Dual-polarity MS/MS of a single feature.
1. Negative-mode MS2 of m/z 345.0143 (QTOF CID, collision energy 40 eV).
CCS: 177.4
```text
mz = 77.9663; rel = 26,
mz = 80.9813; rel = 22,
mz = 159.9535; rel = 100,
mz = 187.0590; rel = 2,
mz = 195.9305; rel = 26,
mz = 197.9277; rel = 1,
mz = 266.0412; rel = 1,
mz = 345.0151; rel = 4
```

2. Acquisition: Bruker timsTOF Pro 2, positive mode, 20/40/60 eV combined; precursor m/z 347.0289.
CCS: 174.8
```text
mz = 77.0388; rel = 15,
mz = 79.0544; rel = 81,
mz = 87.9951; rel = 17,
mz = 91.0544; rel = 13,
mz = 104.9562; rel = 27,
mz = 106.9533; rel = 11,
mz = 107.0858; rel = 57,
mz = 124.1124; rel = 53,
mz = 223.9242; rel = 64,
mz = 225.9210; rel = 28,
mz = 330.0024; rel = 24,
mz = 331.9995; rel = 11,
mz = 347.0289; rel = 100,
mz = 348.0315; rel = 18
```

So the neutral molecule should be 346.0216 from 345.0143 as [M-H]-, 346.0216 from 347.0289 as [M+H]+.
1. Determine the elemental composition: C13H15ClN2O3S2
2. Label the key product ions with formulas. from the [M-H]- precursor, 195.9305 C4H3ClNO2S2-; 159.9535 C4H2NO2S2-; 80.9813 C4HS-; 77.9663 NO2S-
3. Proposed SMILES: NS(=O)(=O)c1sc(Cl)cc1C(=O)NC1C2C3CCC(C3)C12
